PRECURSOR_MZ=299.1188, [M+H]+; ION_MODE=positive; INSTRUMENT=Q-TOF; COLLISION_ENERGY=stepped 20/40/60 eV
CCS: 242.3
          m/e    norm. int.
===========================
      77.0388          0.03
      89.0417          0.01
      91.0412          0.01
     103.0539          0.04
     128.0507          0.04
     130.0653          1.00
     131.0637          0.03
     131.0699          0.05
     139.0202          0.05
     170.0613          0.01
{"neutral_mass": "298.1118", "formula": "C17H15FN2O2", "smiles": "N(C)(Cc1cccc2[nH]ccc12)C(=O)c1cc(F)ccc1O"}
